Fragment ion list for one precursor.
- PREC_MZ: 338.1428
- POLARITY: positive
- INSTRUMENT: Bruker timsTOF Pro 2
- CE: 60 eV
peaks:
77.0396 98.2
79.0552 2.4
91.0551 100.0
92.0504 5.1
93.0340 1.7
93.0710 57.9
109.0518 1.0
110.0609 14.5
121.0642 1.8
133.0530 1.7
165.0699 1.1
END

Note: [M+H]+ assumed; M = 338.1428 - 1.0073 = 337.1355 Da.
Of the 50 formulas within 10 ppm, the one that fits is C17H23NO4S (+2.2 ppm, RDBE 7).
Diagnostic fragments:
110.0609 C6H8NO+, loss of C11H16O3S
93.0710 C7H9+, loss of C10H15NO4S
92.0504 C6H6N+, loss of C11H18O4S
91.0551 C7H7+, loss of C10H17NO4S
77.0396 C6H5+, loss of C11H19NO4S; phenyl
Conclusion: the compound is CCCOc1ccccc1NC(=O)C1CC12CCS(=O)(=O)CC2, formula C17H23NO4S.
